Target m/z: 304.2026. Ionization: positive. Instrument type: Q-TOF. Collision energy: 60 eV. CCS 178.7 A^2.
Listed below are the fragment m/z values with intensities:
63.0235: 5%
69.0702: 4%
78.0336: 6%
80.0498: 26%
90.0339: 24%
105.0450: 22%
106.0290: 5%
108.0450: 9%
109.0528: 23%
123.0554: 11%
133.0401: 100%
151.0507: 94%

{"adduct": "[M+H]+", "neutral_mass": "303.1947", "precursor_ion": "C17H26N3O2+", "fragments": "151.0507 C7H7N2O2+; 133.0401 C7H5N2O+; 109.0528 C6H7NO+; 90.0339 C6H4N+; 80.0498 C5H6N+", "formula": "C17H25N3O2", "rdbe": "7", "groups": "urea, pyridine", "smiles": "CN(CC1CCC1)C(=O)NCc1ccnc(OCC2CC2)c1", "name": "3-(cyclobutylmethyl)-1-{[2-(cyclopropylmethoxy)pyridin-4-yl]methyl}-3-methylurea"}
